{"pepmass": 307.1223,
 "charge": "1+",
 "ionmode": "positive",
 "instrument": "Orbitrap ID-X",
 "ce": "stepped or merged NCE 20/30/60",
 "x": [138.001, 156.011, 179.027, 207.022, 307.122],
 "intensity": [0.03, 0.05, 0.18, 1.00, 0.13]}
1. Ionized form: [M+H]+
2. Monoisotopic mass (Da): 306.1150
3. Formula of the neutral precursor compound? C14H18N4O2S
4. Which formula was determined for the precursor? C14H19N4O2S+
5. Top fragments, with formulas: 207.022 C9H7N2O2S+, 179.027 C8H7N2OS+
6. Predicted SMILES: Cc1c(C(=O)N2CCN(C)CC2)sc2ncn(C)c(=O)c12
